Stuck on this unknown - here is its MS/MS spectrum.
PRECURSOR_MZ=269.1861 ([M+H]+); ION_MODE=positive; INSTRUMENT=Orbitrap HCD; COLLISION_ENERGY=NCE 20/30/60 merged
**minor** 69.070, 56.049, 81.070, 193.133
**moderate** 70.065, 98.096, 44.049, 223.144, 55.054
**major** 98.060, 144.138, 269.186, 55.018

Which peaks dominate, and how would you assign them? 144.138 C8H18NO+, 98.060 C5H8NO+, 55.018 C3H3O+. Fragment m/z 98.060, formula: C5H8NO+. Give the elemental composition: C14H24N2O3. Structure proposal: C1CCC(COCC)CN1C(=O)C1CCCC(=O)N1.
